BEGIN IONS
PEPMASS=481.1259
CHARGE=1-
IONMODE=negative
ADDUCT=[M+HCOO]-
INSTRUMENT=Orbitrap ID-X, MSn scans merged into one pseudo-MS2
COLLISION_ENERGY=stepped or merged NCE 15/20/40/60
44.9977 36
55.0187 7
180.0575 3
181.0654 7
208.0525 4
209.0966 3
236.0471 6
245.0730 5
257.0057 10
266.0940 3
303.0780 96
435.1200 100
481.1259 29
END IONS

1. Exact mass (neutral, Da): 436.1289
2. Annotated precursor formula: C23H26ClO9-
3. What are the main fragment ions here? 435.1200 C22H24ClO7-; 303.0780 C17H16ClO3-; 245.0730 C15H14ClO-; 181.0654 C13H9O-; 55.0187 C3H3O-
4. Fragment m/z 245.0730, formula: C15H14ClO-
5. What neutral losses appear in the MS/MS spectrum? CH2O2 (formic acid from the adduct) to 435.1200
6. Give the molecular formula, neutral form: C22H25ClO7
7. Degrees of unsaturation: 10
8. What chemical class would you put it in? Diphenylmethanes
9. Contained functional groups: alcohol, benzene ring, aryl chloride
10. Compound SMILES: CCOc1ccc(Cc2cc(C34OCC(CO)(O3)C(O)C(O)C4O)ccc2Cl)cc1
11. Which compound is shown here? Ertugliflozin
